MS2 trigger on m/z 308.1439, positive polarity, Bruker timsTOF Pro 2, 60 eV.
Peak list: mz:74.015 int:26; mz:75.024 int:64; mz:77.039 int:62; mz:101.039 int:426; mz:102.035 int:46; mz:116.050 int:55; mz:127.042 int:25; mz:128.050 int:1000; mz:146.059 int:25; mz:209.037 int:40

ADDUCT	[M+H]+
FORMULA	C15H21N3O2S
GROUPS	primary amine; sulfonamide; benzene ring; pyridine
SMILES	CCC(N)(CC)CNS(=O)(=O)c1cccc2cnccc12
